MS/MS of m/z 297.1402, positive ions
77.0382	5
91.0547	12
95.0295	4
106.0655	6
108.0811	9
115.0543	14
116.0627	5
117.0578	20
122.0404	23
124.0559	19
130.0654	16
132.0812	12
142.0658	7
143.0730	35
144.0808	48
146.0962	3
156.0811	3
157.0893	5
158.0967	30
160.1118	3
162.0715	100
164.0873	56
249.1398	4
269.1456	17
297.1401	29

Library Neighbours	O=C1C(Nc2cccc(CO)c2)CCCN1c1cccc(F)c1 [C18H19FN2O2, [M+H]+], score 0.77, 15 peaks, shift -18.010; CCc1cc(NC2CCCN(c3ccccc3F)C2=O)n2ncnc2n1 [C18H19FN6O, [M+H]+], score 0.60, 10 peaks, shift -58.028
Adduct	[M+H-H2O]+
Candidate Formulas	C19H23O2P (-0.2 ppm), C18H19FN2O2 (+1.4 ppm), C12H25Cl2FN4 (-1.7 ppm); 39 CHNOPSFCl formulas within 10 ppm
Formula	C18H19FN2O2
Smiles	O=C1C(Nc2cccc(CO)c2)CCCN1c1ccccc1F
Name	1-(2-fluorophenyl)-3-{[3-(hydroxymethyl)phenyl]amino}piperidin-2-one
Instrument	Bruker timsTOF Pro 2
Collision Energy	stepped 20/40/60 eV
Ccs	163.6
